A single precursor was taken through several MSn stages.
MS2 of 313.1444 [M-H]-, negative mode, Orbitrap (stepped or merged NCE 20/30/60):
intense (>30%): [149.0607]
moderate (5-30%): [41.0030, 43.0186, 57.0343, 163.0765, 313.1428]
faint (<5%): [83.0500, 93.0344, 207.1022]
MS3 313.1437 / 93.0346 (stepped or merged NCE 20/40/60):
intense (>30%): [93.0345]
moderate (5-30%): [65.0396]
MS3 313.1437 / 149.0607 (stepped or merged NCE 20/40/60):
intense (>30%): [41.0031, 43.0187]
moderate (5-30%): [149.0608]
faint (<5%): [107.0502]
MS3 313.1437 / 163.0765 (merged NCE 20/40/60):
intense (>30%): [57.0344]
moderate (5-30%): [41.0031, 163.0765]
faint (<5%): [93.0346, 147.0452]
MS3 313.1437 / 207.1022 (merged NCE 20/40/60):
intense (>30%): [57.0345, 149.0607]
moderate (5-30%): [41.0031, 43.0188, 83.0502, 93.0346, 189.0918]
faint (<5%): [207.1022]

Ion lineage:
C19H21O4-, minus C13H16O3 gives C6H5O-
C19H21O4-, minus C10H12O2 gives C9H9O2-
C19H21O4-, minus C9H10O2 gives C10H11O2-
C19H21O4-, minus C7H6O gives C12H15O3-
{"formula": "C19H22O4", "np_class": "Shikimates and Phenylpropanoids; Diarylheptanoids", "name": "Platyphyllonol", "smiles": "O=C(CCc1ccc(O)cc1)CC(O)CCc1ccc(O)cc1", "main_family": "Betulaceae"}
